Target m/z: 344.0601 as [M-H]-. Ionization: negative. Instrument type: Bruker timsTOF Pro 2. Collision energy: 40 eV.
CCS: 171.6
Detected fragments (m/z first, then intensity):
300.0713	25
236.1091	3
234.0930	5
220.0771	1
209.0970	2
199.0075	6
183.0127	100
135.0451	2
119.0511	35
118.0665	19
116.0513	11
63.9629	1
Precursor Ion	C17H14NO5S-
Fragments	300.0713 C16H14NO3S-, 183.0127 C8H7O3S-, 119.0511 C8H7O-, 118.0665 C8H8N-, 116.0513 C8H6N-
Neutral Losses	CO2 (carbon dioxide) to 300.0713
Formula	C17H15NO5S
Rdbe	11
Smiles	O=C(O)c1cccc2c1N(S(=O)(=O)c1ccc3c(c1)CCO3)CC2
